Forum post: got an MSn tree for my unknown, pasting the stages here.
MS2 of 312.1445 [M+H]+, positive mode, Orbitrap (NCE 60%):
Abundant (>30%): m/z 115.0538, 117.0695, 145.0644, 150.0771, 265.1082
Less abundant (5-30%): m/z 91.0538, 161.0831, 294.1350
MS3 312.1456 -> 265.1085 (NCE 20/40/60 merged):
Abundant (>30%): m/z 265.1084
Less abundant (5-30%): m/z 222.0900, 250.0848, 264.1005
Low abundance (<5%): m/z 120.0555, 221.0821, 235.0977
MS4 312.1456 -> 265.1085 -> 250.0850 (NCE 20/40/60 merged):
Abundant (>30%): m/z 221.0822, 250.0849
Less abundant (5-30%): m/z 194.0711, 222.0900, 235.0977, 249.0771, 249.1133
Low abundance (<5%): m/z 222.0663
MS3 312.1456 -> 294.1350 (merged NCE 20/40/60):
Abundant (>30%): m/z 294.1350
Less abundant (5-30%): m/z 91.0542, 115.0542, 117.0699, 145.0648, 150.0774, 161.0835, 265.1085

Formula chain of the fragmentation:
C16H18N5O2+ -(CH5NO)-> C15H13N4O+ -(CH3)-> C14H10N4O+
C16H18N5O2+ -(H2O)-> C16H16N5O+
Formula: C16H17N5O2
Smiles: n1cn(C)c2ncnc(NCC(O)c3ccc4c(c3)CCO4)c12
